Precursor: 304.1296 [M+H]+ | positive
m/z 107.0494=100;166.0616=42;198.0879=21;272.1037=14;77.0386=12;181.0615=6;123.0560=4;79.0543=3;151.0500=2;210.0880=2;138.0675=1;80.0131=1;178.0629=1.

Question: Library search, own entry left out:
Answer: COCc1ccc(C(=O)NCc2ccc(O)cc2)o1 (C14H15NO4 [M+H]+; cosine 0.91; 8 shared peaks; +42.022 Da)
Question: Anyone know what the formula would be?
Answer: C15H17N3O4
Question: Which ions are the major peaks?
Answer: 198.0879 C8H12N3O3+, 166.0616 C7H8N3O2+, 107.0494 C7H7O+
Question: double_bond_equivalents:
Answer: 9
Question: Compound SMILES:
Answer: COCCn1nc(C(=O)NCc2ccc(O)cc2)ccc1=O
Question: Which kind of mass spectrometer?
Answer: Bruker timsTOF Pro 2
Question: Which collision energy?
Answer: 20/40/60 eV combined
Question: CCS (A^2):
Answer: 177.8
